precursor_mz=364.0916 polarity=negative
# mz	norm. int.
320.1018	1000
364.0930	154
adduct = [M-H]-
neutral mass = 365.0987
candidate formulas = C17H14F3N3O3 (+0.4 ppm), C15H11N9O3 (+1.1 ppm), C13H21Cl2N5O3 (-9.0 ppm); 116 CHNOPSFCl formulas within 10 ppm
formula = C17H14F3N3O3
fragments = 320.1018 C16H13F3N3O-
rdbe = 11
smiles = FC(F)(F)c1cccc(C2CCN(C(=O)c3cnc(C(=O)O)cn3)C2)c1
instrument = Bruker timsTOF Pro 2
collision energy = 20 eV
ccs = 196.2
